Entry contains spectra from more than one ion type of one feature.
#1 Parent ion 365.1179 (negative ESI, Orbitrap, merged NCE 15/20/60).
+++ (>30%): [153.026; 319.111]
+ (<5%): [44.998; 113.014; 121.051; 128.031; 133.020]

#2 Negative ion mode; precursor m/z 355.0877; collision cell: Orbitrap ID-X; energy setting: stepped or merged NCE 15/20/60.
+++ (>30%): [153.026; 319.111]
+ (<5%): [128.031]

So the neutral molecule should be 320.1197 from 365.1179 as [M+HCOO]-; 320.1183 from 355.0877 as [M+Cl]-.
FORMULA	C14H14F2N6O
FRAGMENTS	from the [M+HCOO]- precursor, 319.111 C14H13F2N6O-
SMILES	Cn1ncc2c(NCCO)nc(Nc3ccc(F)c(F)c3)nc21
NAME	2-((6-((3,4-difluorophenyl)amino)-1-methyl-1H-pyrazolo[3,4-d]pyrimidin-4-yl)amino)ethanol
